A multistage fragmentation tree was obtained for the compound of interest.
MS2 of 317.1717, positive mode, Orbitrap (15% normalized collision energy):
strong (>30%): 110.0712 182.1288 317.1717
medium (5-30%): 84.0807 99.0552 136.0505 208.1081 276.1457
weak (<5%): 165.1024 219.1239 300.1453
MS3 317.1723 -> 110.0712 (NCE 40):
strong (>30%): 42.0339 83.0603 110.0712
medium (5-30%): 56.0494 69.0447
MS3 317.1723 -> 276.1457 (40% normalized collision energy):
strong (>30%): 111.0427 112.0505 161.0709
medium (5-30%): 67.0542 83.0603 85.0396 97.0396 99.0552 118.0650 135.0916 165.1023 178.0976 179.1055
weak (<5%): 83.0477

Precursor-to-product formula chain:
C15H21N6O2+ -(C10H13N3O2)-> C5H8N3+
C15H21N6O2+ -(C2H3N)-> C13H18N5O2+
Adduct	[M+H]+
Formula	C15H20N6O2
Smiles	Cc1ncc(NC(=O)NC2CCCC2Oc2cnn(C)c2)cn1
